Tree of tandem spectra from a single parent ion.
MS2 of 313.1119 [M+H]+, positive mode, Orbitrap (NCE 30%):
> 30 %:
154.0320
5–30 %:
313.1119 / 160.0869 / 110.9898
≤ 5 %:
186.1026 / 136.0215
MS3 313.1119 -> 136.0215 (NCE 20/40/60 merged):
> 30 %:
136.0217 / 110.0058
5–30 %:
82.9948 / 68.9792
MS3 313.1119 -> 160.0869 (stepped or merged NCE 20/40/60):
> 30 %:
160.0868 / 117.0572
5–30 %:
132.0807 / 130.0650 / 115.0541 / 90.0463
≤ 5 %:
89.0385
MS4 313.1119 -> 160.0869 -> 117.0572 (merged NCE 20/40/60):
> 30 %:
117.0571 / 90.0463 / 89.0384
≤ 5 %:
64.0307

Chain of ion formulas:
C16H17N4OS+ -(C9H11N3O)-> C7H6NS+
C16H17N4OS+ -(C7H7NOS)-> C9H10N3+ -(CH3N2)-> C8H7N+
Question: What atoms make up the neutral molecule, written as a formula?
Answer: C16H16N4OS
Question: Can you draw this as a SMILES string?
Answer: n1(CCNC(=O)c2ccsc2)nc(-c2cccnc2)cc1C
